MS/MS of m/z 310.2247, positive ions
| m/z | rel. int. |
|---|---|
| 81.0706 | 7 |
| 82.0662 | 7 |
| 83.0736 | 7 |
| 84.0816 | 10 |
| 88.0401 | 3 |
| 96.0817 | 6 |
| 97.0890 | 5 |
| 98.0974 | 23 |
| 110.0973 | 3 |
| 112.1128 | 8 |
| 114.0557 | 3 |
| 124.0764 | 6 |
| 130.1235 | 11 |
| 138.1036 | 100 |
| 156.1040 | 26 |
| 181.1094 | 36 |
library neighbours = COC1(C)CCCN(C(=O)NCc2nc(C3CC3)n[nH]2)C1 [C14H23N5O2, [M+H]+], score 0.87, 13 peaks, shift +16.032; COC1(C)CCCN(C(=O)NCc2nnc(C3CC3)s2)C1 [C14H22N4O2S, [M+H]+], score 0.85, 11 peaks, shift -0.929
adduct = [M+H]+
neutral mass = 309.2165
candidate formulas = C14H32ClN3O2 (-2.9 ppm), C15H27N5O2 (+3.1 ppm), C14H31NO6 (+7.4 ppm); 9 CHNOPSFCl formulas within 10 ppm
formula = C15H27N5O2
fragments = 181.1094 C8H13N4O+; 156.1040 C8H14NO2+; 138.1036 C7H12N3+; 130.1235 C7H16NO+; 112.1128 C7H14N+; 98.0974 C6H12N+; 84.0816 C5H10N+; 83.0736 C5H9N+
diagnostic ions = 84.0816 = tetrahydropyridinium (piperidine type)
smiles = COC1CCN(C(=O)NCc2n[nH]c(C(C)(C)C)n2)CC1C
instrument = Bruker timsTOF Pro 2
collision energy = 40 eV
ccs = 180.9
